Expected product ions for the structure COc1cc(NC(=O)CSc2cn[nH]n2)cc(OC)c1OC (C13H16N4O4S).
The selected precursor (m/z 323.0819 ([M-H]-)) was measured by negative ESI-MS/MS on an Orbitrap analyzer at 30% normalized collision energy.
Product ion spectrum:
big peaks (over 30%): 256.0638 [C11H14NO4S-]. mid-size peaks (5 to 30%): 66.0091 [C2N3-],241.0403. small peaks (up to 5%): 41.9980 [CNO-],72.9747 [C2HOS-],98.9890 [C2HN3S-],139.9916,323.0808 [C13H15N4O4S-].
